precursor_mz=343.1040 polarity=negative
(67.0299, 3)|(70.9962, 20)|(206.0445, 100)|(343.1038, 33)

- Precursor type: [M-H]-
- What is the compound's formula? C17H17FN4OS
- What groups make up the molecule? amide, benzene ring, imidazole, thiazole, aryl fluoride
- Proposed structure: Cc1nc(Cc2ccc(F)cc2)sc1C(=O)NCCn1ccnc1
- MS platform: Bruker timsTOF Pro 2
- Collision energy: 20 eV
- CCS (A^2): 190.0
